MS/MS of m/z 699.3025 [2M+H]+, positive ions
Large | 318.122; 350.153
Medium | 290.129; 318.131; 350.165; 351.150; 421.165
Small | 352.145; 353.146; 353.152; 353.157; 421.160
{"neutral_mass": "349.1460", "formula": "C17H23N3O3S", "fragments": "350.153 C17H24N3O3S+", "instrument": "Bruker timsTOF Pro 2", "collision_energy": "40 eV"}
